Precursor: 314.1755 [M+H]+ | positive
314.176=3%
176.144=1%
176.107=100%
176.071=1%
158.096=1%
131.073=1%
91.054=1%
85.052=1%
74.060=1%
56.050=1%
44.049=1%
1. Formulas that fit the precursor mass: C19H23NO3 (+1.4 ppm), C13H29Cl2N3O (-1.7 ppm), C16H24FNO4 (-2.3 ppm), C9H24FN7O2S (-4.5 ppm), C13H24N5O2P (+4.7 ppm); 14 CHNOPSFCl formulas within 5 ppm
2. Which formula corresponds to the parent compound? C19H23NO3
3. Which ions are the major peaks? 176.107 C11H14NO+
4. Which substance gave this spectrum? Reboxetine
5. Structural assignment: CCOc1ccccc1OC(c1ccccc1)C1CNCCO1
6. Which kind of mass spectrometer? Orbitrap ID-X
7. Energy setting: NCE 15%
